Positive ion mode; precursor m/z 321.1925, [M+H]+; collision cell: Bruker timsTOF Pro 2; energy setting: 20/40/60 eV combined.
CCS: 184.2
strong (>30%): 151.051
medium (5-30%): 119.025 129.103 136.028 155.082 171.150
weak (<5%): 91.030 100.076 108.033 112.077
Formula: C16H24N4O3
Smiles: COc1cc(NC(=O)N2CC(N3CCOCC3)CC2C)ccn1
